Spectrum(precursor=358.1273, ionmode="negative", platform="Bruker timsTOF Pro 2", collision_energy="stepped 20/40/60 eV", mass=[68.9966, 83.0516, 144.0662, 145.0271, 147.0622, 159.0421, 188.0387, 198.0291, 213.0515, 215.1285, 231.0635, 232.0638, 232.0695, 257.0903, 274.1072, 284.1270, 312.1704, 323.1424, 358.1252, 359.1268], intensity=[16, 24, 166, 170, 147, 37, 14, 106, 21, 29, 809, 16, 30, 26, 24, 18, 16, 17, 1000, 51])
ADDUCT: [M-H]-
NEUTRAL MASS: 359.1344
CANDIDATE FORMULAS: C17H20F3NO4 (+0.4 ppm), C11H22FN3O9 (+1.6 ppm), C12H23F2N3O5S (+5.4 ppm), C14H24F3NO4S (-9.0 ppm); 75 CHNOPSFCl formulas within 10 ppm
FORMULA: C17H20F3NO4
RDBE: 7
SMILES: CC(CC(=O)N1CCOC(CC(=O)O)C1)c1ccccc1C(F)(F)F
